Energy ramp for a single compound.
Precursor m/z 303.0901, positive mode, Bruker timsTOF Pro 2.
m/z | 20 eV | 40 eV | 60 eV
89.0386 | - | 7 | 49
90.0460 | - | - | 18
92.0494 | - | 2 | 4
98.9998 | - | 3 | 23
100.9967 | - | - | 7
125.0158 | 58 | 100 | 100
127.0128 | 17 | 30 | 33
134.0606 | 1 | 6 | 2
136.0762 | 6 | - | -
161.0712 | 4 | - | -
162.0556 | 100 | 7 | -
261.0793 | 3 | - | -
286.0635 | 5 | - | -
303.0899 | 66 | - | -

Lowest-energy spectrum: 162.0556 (C9H8NO2+) on top. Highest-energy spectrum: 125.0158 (C7H6Cl+) on top.
Adduct: [M+H]+. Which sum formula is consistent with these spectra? C16H15ClN2O2. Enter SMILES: CC(=O)Nc1cccc(C(=O)NCc2cccc(Cl)c2)c1.
